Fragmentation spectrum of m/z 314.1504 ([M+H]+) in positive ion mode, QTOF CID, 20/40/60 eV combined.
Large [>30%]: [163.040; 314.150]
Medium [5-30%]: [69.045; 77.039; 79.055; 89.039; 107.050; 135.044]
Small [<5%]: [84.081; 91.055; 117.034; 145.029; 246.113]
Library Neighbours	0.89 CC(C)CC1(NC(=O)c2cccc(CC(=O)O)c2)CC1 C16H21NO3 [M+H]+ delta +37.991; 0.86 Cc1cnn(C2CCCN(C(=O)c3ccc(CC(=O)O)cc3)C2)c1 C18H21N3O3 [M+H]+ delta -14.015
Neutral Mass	313.1426
Candidate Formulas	C9H21ClFN7O2 (+0.6 ppm), C17H19N3O3 (+1.5 ppm), C15H18F3N3O (+9.3 ppm); 34 CHNOPSFCl formulas within 10 ppm
Formula	C17H19N3O3
Fragments	163.040 C9H7O3+; 135.044 C8H7O2+; 107.050 C7H7O+; 89.039 C7H5+; 84.081 C5H10N+; 79.055 C6H7+; 77.039 C6H5+; 69.045 C3H5N2+
Rdbe	10
Smiles	c1cc(CC(=O)O)ccc1C(=O)NC1CCCC1n1ccnc1
Name	rac-2-(4-{[(1R,2S)-2-(1H-imidazol-1-yl)cyclopentyl]carbamoyl}phenyl)acetic acid
